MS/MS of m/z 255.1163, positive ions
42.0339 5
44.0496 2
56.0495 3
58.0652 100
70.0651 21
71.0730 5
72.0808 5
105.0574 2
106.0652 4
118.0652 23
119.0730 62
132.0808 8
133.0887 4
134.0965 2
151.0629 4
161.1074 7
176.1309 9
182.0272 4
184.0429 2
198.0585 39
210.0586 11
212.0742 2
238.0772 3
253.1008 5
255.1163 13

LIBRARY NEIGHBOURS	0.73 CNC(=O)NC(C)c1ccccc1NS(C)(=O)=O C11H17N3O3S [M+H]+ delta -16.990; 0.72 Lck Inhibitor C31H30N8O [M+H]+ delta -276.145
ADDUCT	[M+H]+
NEUTRAL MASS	254.1089
FORMULA	C12H18N2O2S
FRAGMENTS	210.0586 C10H12NO2S+, 198.0585 C9H12NO2S+, 176.1309 C11H16N2+, 132.0808 C9H10N+, 119.0730 C8H9N+, 118.0652 C8H8N+, 70.0651 C4H8N+, 58.0652 C3H8N+
SMILES	CN1CCN(c2ccc(S(C)(=O)=O)cc2)CC1
INSTRUMENT	Orbitrap ID-X
COLLISION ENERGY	45% (normalized)
